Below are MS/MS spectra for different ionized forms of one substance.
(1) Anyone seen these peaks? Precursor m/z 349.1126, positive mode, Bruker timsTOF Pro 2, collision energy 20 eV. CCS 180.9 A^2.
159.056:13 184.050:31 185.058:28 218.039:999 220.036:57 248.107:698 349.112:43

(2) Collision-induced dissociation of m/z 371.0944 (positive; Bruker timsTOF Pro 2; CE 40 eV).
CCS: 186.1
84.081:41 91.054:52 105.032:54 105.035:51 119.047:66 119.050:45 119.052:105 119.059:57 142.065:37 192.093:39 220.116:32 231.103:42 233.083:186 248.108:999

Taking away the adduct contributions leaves 348.1053 from 349.1126 as [M+H]+, 348.1052 from 371.0944 as [M+Na]+.
{"formula": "C19H16N4OS", "fragments": "from the [M+H]+ precursor, 248.107 C17H14NO+, 218.039 C10H8N3OS+", "smiles": "C#Cc1cccc(N(C)C(=O)c2ccccc2CSc2nnc[nH]2)c1", "name": "N-(3-ethynylphenyl)-N-methyl-2-[(4H-1,2,4-triazol-3-ylsulfanyl)methyl]benzamide"}
